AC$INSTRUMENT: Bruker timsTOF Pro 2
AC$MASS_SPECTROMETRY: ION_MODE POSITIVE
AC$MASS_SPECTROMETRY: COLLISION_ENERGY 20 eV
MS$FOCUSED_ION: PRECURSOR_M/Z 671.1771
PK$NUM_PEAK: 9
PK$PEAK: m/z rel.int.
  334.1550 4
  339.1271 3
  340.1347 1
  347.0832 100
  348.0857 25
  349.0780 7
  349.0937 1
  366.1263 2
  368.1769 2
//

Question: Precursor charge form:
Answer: [2M+Na]+
Question: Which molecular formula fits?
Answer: C18H16N2O2S
